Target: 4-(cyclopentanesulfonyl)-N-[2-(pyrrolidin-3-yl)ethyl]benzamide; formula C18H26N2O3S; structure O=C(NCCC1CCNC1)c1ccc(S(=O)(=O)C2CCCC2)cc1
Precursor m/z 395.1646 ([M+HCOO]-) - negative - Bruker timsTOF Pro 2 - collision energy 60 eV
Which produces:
#m/z, abundance
76.0320, 9
133.0324, 33
139.9939, 100
141.0016, 3
209.0645, 28
Collision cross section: 200.1
